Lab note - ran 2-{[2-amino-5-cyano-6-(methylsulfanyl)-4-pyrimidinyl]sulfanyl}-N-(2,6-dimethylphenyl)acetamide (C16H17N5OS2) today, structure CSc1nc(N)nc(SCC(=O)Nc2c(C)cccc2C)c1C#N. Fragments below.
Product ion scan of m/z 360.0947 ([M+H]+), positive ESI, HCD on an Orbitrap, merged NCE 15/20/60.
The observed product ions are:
61.010,0.081
95.990,0.102
138.011,0.091 [C5H4N3S+]
156.988,0.034 [C5H5N2S2+]
168.988,0.085 [C6H5N2S2+]
211.010,0.331 [C7H7N4S2+]
239.006,1.000 [C8H7N4OS2+]
360.095,0.079 [C16H18N5OS2+]
